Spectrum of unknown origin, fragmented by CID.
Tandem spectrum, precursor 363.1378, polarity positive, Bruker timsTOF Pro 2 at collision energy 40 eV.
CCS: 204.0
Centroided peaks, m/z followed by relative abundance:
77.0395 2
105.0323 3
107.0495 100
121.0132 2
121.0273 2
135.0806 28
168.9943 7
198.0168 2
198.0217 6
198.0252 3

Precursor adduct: [M+H]+. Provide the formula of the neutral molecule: C18H22N2O4S. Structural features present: amide, sulfonamide, benzene ring. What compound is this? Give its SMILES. CCOc1ccc(CN(C)C(=O)c2cccc(S(=O)(=O)NC)c2)cc1.
